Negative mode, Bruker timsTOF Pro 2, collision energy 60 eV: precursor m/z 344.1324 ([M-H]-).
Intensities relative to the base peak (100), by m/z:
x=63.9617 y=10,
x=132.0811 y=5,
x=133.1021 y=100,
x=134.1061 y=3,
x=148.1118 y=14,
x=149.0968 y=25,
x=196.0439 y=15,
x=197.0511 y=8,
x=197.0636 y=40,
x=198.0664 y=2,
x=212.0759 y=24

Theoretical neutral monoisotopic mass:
345.1399
Precursor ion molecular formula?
C19H22NO3S-
Fragment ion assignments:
212.0759 C10H14NO2S-, 197.0636 C10H13O2S-, 197.0511 C9H11NO2S-, 196.0439 C9H10NO2S-, 133.1021 C10H13-, 132.0811 C9H10N-, 63.9617 O2S-
Can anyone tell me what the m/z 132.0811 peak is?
C9H10N-
How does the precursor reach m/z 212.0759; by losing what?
C9H8O
Elemental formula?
C19H23NO3S
Degree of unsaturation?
9
Contained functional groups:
alcohol, sulfonamide, benzene ring
Structure, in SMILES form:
CC(C)(C)c1ccc(S(=O)(=O)NC2c3ccccc3CC2O)cc1
